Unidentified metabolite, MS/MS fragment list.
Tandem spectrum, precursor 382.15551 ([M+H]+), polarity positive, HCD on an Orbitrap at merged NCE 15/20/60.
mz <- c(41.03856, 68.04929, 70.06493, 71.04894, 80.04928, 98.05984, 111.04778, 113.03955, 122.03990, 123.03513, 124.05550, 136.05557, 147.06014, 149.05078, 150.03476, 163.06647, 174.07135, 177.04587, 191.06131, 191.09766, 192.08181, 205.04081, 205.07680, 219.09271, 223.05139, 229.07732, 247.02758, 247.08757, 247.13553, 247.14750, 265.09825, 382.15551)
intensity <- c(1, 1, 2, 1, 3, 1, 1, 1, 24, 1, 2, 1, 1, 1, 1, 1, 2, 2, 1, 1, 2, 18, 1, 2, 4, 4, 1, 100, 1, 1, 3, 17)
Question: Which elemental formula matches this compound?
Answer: C21H20FN3O3
Question: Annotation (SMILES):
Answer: C(C)COc1cn(-c2ccc(F)cc2)nc1C(=O)Nc1cccc(C(C)=O)c1
